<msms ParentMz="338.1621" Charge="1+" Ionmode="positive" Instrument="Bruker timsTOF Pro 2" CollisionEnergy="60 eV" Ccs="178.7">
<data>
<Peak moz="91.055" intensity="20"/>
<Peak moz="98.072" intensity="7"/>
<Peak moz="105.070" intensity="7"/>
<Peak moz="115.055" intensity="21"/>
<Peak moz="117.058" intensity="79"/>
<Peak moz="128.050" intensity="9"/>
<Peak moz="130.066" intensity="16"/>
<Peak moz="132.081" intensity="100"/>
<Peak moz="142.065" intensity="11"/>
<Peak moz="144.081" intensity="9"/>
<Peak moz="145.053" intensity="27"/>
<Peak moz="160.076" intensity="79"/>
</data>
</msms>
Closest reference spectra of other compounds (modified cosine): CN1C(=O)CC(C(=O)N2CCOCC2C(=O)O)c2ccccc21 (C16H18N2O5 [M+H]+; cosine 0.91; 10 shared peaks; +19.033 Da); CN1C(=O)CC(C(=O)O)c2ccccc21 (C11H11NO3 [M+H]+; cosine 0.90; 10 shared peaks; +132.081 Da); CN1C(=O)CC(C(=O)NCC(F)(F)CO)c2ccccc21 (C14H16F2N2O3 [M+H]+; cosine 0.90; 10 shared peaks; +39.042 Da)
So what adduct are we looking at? [M+H]+
Which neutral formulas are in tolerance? C15H28FNO2S2 (+0.8 ppm), C16H24N3O3P (-2.1 ppm), C18H19N5O2 (+2.8 ppm), C13H20ClN9 (+5.4 ppm), C13H19F4N5O (+6.7 ppm); 36 CHNOPSFCl formulas within 10 ppm
Formula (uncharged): C18H19N5O2
Fragmentation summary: 160.076 C10H10NO+, 145.053 C7H5N4+, 132.081 C9H10N+, 117.058 C8H7N+, 115.055 C9H7+
Groups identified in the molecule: amide; lactam; nitrile; benzene ring; pyrazole
Structure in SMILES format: Cc1cc(NC(=O)C2CC(=O)N(C)c3ccccc32)nn1CCC#N
